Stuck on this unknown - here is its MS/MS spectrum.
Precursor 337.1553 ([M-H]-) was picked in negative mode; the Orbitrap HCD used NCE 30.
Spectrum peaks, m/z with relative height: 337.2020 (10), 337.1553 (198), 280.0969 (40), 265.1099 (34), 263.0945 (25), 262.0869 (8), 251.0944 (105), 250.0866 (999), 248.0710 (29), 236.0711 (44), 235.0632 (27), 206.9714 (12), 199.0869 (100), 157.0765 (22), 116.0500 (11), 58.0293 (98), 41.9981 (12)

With [M-H]- as the ion type, we get M = 337.1553 + 1.0073 = 338.1626.
Even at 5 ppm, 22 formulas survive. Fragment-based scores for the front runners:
C15H23ClN6O +1.2 ppm, 99%
C20H22N2O3 -1.4 ppm, 99%
C14H23N6O2P +1.7 ppm, 97%
C13H19FN8O2 +3.2 ppm, 97%
Fragment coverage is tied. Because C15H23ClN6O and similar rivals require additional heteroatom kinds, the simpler C20H22N2O3 is chosen (-1.4 ppm; RDBE 11).
Interpretation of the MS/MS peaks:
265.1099 C17H15NO2-, loss of C3H6NO
251.0944 C16H13NO2-, loss of C4H8NO
250.0866 C16H12NO2-, loss of C4H9NO
199.0869 C12H11N2O-, loss of C8H10O2
58.0293 C2H4NO-, loss of C18H17NO2
Assigned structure COc1cccc(C(CNC(C)=O)c2c[nH]c3ccccc23)c1OC; molecular formula C20H22N2O3.
